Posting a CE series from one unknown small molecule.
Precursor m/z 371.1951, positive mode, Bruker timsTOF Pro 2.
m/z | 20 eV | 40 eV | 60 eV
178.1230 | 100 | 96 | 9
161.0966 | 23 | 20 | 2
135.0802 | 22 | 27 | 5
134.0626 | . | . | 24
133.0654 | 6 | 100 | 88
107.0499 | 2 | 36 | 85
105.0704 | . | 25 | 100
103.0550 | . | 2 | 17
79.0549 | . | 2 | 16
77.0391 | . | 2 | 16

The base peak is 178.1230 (C11H16NO+) when the collision energy is low and 105.0704 (C8H9+) when it is high.
1. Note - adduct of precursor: [M+H]+
2. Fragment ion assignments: 178.1230 C11H16NO+, 161.0966 C11H13O+, 135.0802 C9H11O+, 105.0704 C8H9+, 77.0391 C6H5+
3. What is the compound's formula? C19H25F3N2O2
4. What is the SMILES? CCOc1ccc(C2CC2NC(=O)NC2CCC(C(F)(F)F)CC2)cc1
